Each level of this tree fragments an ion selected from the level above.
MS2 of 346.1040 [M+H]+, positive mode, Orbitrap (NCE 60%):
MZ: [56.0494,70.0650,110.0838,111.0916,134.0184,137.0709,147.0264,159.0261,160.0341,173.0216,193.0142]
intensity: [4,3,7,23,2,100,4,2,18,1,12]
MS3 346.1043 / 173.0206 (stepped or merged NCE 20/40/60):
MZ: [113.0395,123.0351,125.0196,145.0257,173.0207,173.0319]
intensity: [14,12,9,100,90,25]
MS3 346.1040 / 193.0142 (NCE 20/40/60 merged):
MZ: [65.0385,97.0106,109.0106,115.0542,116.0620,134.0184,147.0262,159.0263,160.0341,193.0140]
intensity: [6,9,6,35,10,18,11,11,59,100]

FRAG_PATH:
C17H20N3OS2+, minus C7H11N3O gives C10H9S2+
{"formula": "C17H19N3OS2", "smiles": "Cc1nn(C)c(C)c1C(=O)NCCc1ccc(-c2cccs2)s1"}
